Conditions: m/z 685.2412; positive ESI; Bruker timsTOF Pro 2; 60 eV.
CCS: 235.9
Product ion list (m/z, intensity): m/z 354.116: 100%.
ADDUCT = [2M+Na]+
FORMULA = C13H16F3N5O2
